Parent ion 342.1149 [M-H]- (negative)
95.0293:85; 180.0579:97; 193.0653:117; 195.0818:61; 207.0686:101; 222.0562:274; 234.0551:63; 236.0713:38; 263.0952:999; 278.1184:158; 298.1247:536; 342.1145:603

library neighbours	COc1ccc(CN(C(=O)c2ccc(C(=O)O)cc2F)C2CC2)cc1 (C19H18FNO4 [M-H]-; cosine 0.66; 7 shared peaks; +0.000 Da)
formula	C19H18FNO4
smiles	COc1ccccc1CN(C(=O)c1ccc(C(=O)O)cc1F)C1CC1
name	4-{cyclopropyl[(2-methoxyphenyl)methyl]carbamoyl}-3-fluorobenzoic acid
instrument	Bruker timsTOF Pro 2
collision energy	stepped 20/40/60 eV
ccs	208.6
